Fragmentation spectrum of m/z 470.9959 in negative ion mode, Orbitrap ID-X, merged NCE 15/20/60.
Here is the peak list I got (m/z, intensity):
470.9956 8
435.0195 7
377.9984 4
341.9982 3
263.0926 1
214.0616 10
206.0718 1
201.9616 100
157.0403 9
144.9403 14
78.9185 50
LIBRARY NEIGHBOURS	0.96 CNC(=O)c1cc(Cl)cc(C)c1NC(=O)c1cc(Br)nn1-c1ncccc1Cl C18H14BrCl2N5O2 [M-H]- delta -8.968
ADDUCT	[M-H]-
FORMULA	C19H14BrClN6O2
FRAGMENTS	435.0195 C19H12BrN6O2-, 377.9984 C17H9BrN5O-, 214.0616 C11H8N3O2-, 157.0403 C9H5N2O-, 144.9403 C3H2BrN2-, 78.9185 Br-
DIAGNOSTIC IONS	78.9185 = bromide
SMILES	CNC(=O)c1cc(C#N)cc(C)c1NC(=O)c1cc(Br)nn1-c1ncccc1Cl
NAME	Cyantraniliprole
